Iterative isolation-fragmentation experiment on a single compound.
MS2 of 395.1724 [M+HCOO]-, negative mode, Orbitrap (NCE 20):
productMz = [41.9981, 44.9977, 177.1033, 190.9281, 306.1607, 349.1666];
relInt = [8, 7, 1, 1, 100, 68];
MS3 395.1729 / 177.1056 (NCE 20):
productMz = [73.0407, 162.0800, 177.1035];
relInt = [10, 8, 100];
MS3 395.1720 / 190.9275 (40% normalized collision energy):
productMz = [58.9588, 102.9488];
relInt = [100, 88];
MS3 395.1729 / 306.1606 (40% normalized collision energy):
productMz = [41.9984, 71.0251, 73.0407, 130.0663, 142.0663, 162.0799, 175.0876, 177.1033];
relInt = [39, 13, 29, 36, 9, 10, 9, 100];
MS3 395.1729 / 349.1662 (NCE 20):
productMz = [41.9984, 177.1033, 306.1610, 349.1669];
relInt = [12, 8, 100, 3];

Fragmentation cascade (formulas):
C21H23N4O4-, minus C2H3NO3 gives C19H20N3O-
C21H23N4O4-, minus CH2O2 gives C20H21N4O2-
- Composition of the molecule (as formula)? C20H22N4O2
- Top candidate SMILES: CC(NC(=O)C(Cc1c[nH]c2ccccc12)NC(N)=O)c1ccccc1
